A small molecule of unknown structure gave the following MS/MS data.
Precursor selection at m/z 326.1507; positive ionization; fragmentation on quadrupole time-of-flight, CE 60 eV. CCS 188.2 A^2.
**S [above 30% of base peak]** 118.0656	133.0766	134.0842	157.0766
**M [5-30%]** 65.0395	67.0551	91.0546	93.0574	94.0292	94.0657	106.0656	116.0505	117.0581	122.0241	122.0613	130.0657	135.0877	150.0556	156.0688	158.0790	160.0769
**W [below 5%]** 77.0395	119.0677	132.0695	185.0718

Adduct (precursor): [M+H]+. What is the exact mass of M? 325.1426. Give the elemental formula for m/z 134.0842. C8H10N2+. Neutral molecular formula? C18H19N3O3. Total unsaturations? 11. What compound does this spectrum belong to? N-(1-acetyl-2,3-dihydro-1H-indol-5-yl)-2-cyclobutyl-1,3-oxazole-4-carboxamide. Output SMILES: CC(=O)N1CCc2cc(NC(=O)c3coc(C4CCC4)n3)ccc21.
